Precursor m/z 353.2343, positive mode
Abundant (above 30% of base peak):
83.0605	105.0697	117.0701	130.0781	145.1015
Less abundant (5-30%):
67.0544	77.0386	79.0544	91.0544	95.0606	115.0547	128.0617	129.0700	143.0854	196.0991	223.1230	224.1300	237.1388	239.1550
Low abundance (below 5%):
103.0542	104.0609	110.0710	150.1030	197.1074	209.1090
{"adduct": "[M+H]+", "neutral_mass": "352.2263", "candidate_formulas": "C18H29FN4O2 (-1.2 ppm), C21H28N4O (+2.0 ppm), C19H33N2O2P (-2.7 ppm), C20H32O5 (+5.8 ppm); 26 CHNOPSFCl formulas within 10 ppm", "formula": "C21H28N4O", "diagnostic_ions": "91.0544 = benzyl/tropylium", "smiles": "CN1C(=O)CCC(NCc2ccc3c(c2)CCCC3)C1c1nccn1C", "instrument": "Bruker timsTOF Pro 2", "collision_energy": "60 eV", "ccs": "184.3"}
